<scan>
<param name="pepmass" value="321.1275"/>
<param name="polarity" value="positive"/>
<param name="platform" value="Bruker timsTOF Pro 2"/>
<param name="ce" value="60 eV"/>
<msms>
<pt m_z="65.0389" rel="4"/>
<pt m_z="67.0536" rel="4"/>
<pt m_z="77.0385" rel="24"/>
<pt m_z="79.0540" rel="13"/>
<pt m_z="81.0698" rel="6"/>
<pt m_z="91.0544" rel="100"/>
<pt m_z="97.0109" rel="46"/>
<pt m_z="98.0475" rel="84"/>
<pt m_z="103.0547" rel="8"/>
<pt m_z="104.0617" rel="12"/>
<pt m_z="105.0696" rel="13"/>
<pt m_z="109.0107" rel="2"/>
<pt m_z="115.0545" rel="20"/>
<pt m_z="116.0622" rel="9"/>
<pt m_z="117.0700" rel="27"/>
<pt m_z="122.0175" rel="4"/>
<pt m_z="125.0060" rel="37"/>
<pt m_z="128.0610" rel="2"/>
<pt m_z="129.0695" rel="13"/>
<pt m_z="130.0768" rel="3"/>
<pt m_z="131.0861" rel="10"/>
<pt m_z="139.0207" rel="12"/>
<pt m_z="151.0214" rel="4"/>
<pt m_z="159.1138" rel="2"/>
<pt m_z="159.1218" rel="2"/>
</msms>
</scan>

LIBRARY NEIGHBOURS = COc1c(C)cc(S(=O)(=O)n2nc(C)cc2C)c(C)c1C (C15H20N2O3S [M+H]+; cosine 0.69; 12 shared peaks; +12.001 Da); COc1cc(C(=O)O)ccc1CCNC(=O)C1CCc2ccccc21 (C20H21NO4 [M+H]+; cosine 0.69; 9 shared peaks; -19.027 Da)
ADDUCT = [M+H]+
FORMULA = C16H20N2O3S
FRAGMENTS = 129.0695 C10H9+, 125.0060 C6H5OS+, 117.0700 C9H9+, 115.0545 C9H7+, 98.0475 C4H6N2O+, 97.0109 C5H5S+, 91.0544 C7H7+, 77.0385 C6H5+
DIAGNOSTIC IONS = 91.0544 = benzyl/tropylium; 77.0385 = phenyl
RDBE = 8
NAME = 5-[(4-cyclohexylbenzenesulfonyl)methyl]-3-methyl-1,2,4-oxadiazole
SMILES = Cc1noc(CS(=O)(=O)c2ccc(C3CCCCC3)cc2)n1
